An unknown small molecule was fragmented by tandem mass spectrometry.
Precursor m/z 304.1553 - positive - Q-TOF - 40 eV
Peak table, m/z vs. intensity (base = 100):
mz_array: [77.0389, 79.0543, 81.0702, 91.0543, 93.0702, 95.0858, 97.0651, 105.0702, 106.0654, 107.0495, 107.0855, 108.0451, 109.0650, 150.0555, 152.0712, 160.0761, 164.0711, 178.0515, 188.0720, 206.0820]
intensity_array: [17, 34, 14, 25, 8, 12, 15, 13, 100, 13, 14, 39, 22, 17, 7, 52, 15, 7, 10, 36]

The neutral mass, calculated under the [M+H]+ assumption, is 304.1553 - 1.0073 = 303.1480 Da.
At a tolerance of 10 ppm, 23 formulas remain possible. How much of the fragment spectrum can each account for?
C10H21N7O2S +0.9 ppm, 89%
C17H21NO4 +3.2 ppm, 100%
C15H18FN5O -5.0 ppm, 80%
C10H18FN7O3 +8.3 ppm, 87%
Chosen: C17H21NO4. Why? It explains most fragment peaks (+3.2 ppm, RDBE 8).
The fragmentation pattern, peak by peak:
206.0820 C11H12NO3+, loss of C6H10O
160.0761 C10H10NO+, loss of C7H12O3
150.0555 C8H8NO2+, loss of C9H14O2
109.0650 C7H9O+, loss of C10H13NO3
108.0451 C6H6NO+, loss of C11H16O3
106.0654 C7H8N+, loss of C10H14O4
91.0543 C7H7+, loss of C10H15NO4; benzyl/tropylium
79.0543 C6H7+, loss of C11H15NO4
77.0389 C6H5+, loss of C11H17NO4; phenyl
Structural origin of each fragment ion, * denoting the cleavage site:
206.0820 *CC(*)C(=O)Nc1ccc(CC(=O)O)cc1
160.0761 *c1ccc(NC(=O)C2CC2*)cc1
150.0555 *Nc1ccc(CC(=O)O)cc1
106.0654 *Cc1ccc(N*)cc1
Note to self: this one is O=C(O)Cc1ccc(NC(=O)C2CC2C2CCOCC2)cc1, C17H21NO4.
